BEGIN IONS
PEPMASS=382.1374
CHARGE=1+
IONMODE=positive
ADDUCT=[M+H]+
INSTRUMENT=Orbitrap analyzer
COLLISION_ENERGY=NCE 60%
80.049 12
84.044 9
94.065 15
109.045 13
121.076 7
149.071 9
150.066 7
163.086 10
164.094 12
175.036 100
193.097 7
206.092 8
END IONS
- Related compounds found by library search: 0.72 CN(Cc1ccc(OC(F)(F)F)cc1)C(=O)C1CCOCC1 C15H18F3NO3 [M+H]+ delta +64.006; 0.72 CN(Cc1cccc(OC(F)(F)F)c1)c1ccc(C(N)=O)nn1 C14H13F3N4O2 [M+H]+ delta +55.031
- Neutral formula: C18H18F3N3O3
- Note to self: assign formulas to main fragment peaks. 175.036 C8H6F3O+; 164.094 C9H12N2O+; 94.065 C6H8N+
- RDBE: 10
- List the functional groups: amide, benzene ring, pyridine, morpholine, trifluoromethyl
- What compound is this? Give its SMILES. O=C(NCc1ccc(OC(F)(F)F)cc1)c1cncc(N2CCOCC2)c1
